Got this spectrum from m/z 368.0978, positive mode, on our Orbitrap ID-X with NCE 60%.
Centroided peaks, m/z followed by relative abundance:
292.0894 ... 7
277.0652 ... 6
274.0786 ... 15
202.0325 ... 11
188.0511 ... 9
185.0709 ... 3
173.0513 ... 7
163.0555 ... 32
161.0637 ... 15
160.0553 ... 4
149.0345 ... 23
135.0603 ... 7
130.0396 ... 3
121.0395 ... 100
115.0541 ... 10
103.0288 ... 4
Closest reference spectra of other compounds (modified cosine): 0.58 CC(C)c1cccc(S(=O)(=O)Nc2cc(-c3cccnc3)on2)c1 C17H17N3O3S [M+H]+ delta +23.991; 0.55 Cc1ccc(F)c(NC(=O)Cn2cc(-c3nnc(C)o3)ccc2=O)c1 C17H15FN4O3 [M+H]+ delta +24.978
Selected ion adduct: [M+H]+
Neutral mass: 367.0903
Suggest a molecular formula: C18H14FN5OS
Fragment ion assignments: 274.0786 C17H9FN3+, 202.0325 C11H8NOS+, 188.0511 C11H7FNO+, 161.0637 C10H8FN+, 121.0395 C6H5N2O+
Double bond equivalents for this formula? 14
Groups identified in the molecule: amide, nitrile, thioether, benzene ring, pyridine, aryl fluoride
Compound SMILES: N#Cc1ccc(C(=O)Nc2ccc(F)c(C3(C)C=CSC(N)=N3)c2)nc1
Title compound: Atabecestat
